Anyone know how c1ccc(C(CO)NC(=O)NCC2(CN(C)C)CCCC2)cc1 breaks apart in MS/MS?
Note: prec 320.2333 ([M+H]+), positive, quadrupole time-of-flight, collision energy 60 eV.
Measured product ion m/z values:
MAJOR [above 30% of base peak] at m/z 103.055 [C8H7+], 95.086 [C7H11+], 77.039 [C6H5+], 67.055 [C5H7+].
MODERATE [5-30%] at m/z 93.070 [C7H9+], 140.144 [C9H18N+], 91.055 [C7H7+], 79.055 [C6H7+], 121.065 [C8H9O+], 120.081 [C8H10N+], 81.070 [C6H9+], 112.113 [C7H14N+].
MINOR [below 5%] at m/z 183.150 [C10H19N2O+], 65.039 [C5H5+], 80.063 [C6H8+], 102.047 [C8H6+].
Ion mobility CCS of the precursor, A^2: 177.4
